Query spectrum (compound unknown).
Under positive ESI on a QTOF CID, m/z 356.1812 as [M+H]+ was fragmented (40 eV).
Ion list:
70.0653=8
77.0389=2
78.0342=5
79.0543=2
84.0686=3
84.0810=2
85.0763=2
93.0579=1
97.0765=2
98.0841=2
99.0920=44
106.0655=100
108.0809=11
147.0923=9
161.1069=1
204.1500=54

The [M+H]+ assignment implies a neutral mass of 356.1812 - 1.0073 = 355.1739 Da.
Elemental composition C15H20F3N7 (+2.0 ppm, RDBE 8), picked from 45 formulas within 10 ppm.
Breaking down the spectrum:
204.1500 C12H18N3+, loss of C3H3F3N4
147.0923 C9H11N2+, loss of C6H10F3N5
108.0809 C7H10N+, loss of C8H11F3N6
106.0655 C7H8N+, loss of C8H13F3N6
99.0920 C5H11N2+, loss of C10H10F3N5
78.0342 C5H4N+, loss of C10H17F3N6
70.0653 C4H8N+, loss of C11H13F3N6
Fragment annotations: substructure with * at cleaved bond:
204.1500 *CN1CCN(C(C)c2cccnc2)CC1
108.0809 *C(C)c1cccnc1
106.0655 *C(C)c1cccnc1
99.0920 *CN1CCN(*)CC1
Name: 1-[1-(pyridin-3-yl)ethyl]-4-{[1-(2,2,2-trifluoroethyl)-1H-1,2,3,4-tetrazol-5-yl]methyl}piperazine; Formula: C15H20F3N7; SMILES: CC(c1cccnc1)N1CCN(Cc2nnnn2CC(F)(F)F)CC1
